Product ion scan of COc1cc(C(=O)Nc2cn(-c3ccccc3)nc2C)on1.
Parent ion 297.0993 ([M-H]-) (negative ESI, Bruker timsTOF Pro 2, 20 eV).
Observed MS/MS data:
dominant: m/z 65.9993 [C3NO-] / 297.0995 [C15H13N4O3-]
intermediate: m/z 157.0401 / 196.0871 / 198.0664 [C11H8N3O-]
